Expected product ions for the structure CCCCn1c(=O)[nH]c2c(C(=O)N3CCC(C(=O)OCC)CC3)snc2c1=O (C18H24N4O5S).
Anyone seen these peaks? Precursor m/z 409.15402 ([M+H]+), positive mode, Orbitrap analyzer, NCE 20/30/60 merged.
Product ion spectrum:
[82.06469, 17] | [84.08034, 30] | [112.07525, 21] | [121.07556, 22] | [144.08032, 18] | [156.10152, 13] | [158.11711, 24] | [170.98566, 23] | [173.10713, 13] | [195.98093, 11] | [213.99155, 35] | [270.05435, 12] | [316.13238, 52] | [328.09612, 27] | [353.09111, 39] | [409.15391, 100]
